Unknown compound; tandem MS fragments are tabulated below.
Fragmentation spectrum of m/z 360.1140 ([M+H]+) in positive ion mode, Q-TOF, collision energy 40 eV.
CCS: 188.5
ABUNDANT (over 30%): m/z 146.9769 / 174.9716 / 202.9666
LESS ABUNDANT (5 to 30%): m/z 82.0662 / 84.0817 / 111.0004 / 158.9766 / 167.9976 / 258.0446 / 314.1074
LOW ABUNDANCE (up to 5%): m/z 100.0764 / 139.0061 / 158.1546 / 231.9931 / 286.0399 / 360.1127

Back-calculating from [M+H]+, 360.1140 - 1.0073 yields a neutral mass of 359.1067 Da.
For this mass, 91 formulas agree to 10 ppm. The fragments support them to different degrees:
C9H23ClN7O2PS +2.0 ppm, 93%
C12H20ClF2N3O5 +2.1 ppm, 92%
C11H20F2N3O6P +2.6 ppm, 93%
C17H23Cl2NO3 +3.4 ppm, 97%
C16H23ClNO4P +3.9 ppm, 97%
Result: C17H23Cl2NO3 (+3.4 ppm, RDBE 6). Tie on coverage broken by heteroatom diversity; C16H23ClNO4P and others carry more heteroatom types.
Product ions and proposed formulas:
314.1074 C16H22Cl2NO+, loss of formic acid (or H2O + CO) (CH2O2)
258.0446 C12H14Cl2NO+, loss of C5H10O2
202.9666 C8H5Cl2O2+, loss of C9H19NO
174.9716 C7H5Cl2O+, loss of C10H19NO2
158.9766 C7H5Cl2+, loss of C10H19NO3
146.9769 C6H5Cl2+, loss of C11H19NO3
111.0004 C6H4Cl+, loss of C11H20ClNO3
84.0817 C5H10N+, loss of C12H14Cl2O3; tetrahydropyridinium (piperidine type)
82.0662 C5H8N+, loss of C12H16Cl2O3
Fragment-to-structure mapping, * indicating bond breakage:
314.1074 *C(c1ccc(Cl)c(Cl)c1)N1CCC(OCC(C)C)CC1
258.0446 *OC1CCN(C(*)c2ccc(Cl)c(Cl)c2)CC1
202.9666 *C(C(=O)O)c1ccc(Cl)c(Cl)c1
158.9766 *C(*)c1ccc(Cl)c(Cl)c1
These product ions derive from C(C(=O)O)(c1ccc(Cl)c(Cl)c1)N1CCC(OCC(C)C)CC1, molecular formula C17H23Cl2NO3.
